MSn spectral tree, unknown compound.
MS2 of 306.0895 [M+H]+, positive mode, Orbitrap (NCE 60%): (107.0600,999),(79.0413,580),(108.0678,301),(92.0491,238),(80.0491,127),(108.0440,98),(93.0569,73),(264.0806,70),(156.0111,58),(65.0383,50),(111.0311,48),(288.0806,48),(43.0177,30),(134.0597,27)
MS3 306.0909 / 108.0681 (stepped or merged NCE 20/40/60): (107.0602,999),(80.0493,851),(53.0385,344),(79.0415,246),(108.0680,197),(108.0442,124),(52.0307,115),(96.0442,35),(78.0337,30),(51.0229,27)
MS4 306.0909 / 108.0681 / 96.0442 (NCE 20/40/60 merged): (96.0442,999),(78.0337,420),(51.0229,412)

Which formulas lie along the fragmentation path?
C14H16N3O3S+, minus C8H8NO3S gives C6H8N2+
- Deduce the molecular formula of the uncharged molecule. C14H15N3O3S
- Identify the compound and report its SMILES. N(Cc1cccnc1)S(=O)(=O)c1ccc(NC(C)=O)cc1
